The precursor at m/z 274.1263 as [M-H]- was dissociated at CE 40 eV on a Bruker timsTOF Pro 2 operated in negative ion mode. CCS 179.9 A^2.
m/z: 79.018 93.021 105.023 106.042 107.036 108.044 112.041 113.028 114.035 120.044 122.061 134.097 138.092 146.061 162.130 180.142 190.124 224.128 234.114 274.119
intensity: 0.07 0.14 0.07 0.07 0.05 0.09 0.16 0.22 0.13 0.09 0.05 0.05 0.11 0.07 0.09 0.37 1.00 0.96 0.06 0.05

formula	C13H19F2NO3
groups	carboxylic acid; amide; piperidine
smiles	CC1(C(=O)N2CCCC(CCC(=O)O)C2)CC1(F)F
